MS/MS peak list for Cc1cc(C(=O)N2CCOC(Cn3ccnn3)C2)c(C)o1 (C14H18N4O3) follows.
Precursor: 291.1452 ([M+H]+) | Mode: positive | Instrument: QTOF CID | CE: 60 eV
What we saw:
81.034 : 22 [C5H5O+] | 95.049 : 6 [C6H7O+] | 123.045 : 100 [C7H7O2+]
Collision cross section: 164.4
